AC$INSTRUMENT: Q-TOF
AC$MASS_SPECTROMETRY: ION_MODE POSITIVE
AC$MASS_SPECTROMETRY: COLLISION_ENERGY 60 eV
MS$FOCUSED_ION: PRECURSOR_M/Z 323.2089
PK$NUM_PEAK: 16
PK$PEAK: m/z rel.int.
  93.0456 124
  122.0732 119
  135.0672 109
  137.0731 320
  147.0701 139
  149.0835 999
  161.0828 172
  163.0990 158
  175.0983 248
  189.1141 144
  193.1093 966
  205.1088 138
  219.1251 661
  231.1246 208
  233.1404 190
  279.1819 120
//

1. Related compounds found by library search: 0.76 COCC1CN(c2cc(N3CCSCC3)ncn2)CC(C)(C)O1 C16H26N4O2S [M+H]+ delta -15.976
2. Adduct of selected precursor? [M+H]+
3. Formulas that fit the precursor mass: C13H27FN4O4 (0.0 ppm), C16H26N4O3 (+3.5 ppm), C21H26N2O (-9.0 ppm), C16H29ClF2N2 (+9.0 ppm); 18 CHNOPSFCl formulas within 10 ppm
4. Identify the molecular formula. C16H26N4O3
5. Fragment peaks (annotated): 219.1251 C11H15N4O+; 193.1093 C9H13N4O+; 149.0835 C7H9N4+
6. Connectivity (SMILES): COCC1CN(c2cc(N3CCOCC3)ncn2)CC(C)(C)O1
